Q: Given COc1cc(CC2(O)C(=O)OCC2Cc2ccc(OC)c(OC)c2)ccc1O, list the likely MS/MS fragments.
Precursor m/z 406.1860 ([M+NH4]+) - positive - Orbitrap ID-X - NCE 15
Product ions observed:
```text
• 137.0595;20
• 151.0751;58
• 203.1063;12
• 247.0963;100
• 325.1431;24
• 343.1532;73
• 353.1369;4
• 371.1480;75
• 389.1586;14
• 406.1863;8
```
